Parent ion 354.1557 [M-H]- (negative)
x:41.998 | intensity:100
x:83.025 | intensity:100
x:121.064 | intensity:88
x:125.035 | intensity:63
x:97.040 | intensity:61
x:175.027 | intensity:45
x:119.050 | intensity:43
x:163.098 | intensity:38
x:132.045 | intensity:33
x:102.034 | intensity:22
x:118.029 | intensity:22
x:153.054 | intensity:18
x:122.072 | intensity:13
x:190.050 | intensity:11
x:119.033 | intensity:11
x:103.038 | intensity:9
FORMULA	C18H21N5O3
SMILES	COc1ccccc1C(=O)NCC(=O)N1CCn2c(nnc2C2CC2)C1
INSTRUMENT	Orbitrap ID-X
COLLISION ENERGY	NCE 60
